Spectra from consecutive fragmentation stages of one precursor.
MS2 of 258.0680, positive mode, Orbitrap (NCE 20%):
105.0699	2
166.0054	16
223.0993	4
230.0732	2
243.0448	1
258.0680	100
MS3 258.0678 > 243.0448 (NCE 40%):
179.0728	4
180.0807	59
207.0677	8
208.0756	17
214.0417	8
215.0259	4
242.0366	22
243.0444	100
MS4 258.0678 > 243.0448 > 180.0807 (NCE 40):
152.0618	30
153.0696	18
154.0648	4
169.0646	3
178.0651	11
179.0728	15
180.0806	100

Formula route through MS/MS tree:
C15H13ClNO+ -(CH3)-> C14H10ClNO+ -(CClO)-> C13H10N+
Adduct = [M+H]+
Formula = C15H12ClNO
Smiles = Cc1ccc(C2=Nc3ccc(Cl)cc3OC2)cc1
